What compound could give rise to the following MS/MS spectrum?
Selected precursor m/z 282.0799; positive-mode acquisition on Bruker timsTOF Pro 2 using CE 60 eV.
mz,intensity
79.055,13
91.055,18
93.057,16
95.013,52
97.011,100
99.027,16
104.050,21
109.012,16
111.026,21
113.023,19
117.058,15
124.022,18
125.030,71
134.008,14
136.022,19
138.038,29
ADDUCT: [M+H]+
FORMULA: C13H15NO4S
SMILES: O=C(O)C1(C(=O)N2CCOC(c3cccs3)C2)CC1
NAME: 1-[2-(thiophen-2-yl)morpholine-4-carbonyl]cyclopropane-1-carboxylic acid
